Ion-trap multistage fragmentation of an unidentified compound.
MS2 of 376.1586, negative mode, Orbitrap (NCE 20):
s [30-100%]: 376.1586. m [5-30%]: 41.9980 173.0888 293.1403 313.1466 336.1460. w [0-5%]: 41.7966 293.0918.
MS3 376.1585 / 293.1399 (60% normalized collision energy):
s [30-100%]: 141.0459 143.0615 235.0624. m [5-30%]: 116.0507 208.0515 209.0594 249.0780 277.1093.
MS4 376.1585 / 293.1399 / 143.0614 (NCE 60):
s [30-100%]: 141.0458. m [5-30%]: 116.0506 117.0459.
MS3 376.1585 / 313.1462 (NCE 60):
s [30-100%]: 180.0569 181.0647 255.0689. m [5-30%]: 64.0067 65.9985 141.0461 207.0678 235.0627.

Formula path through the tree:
C18H20F2N5O2-, minus CH3F2NO gives C17H17N4O-, minus C8H10N2O gives C9H7N2-
C18H20F2N5O2-, minus CH2FNO gives C17H18FN4O-
1. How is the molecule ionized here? [M-H]-
2. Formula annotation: C18H21F2N5O2
3. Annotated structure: CC(C)Cn1ncc(C(=O)Nc2ccc3c(c2)CCN3C(N)=O)c1C(F)F
